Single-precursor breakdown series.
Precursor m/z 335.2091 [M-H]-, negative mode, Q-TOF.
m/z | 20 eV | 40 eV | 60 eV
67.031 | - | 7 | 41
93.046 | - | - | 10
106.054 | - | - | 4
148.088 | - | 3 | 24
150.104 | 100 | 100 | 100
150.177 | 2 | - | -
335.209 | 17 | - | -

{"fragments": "150.104 C8H12N3-; 148.088 C8H10N3-; 93.046 C5H5N2-; 67.031 C3H3N2-", "formula": "C17H28N4O3", "smiles": "COCC1(CNC(=O)N2CCCCC2c2cc[nH]n2)CCOCC1"}
